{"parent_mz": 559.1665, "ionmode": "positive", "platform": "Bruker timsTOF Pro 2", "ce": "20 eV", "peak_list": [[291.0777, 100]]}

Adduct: [2M+Na]+
Formula: C12H16N2O3S
Rdbe: 6
